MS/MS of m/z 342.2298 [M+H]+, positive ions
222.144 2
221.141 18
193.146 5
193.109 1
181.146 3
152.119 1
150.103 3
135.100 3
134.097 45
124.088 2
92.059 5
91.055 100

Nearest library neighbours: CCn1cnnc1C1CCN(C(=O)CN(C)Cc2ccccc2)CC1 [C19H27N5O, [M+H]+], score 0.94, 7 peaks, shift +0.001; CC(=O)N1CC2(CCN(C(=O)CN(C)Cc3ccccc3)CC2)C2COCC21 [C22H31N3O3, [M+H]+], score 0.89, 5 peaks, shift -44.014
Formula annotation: C19H27N5O
PRECURSOR_FORMULA: C19H28N5O+
Can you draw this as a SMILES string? CCn1cnnc1C1CCCN(C(=O)CN(C)Cc2ccccc2)C1
Which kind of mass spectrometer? Bruker timsTOF Pro 2
Energy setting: 40 eV
Collision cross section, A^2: 178.3
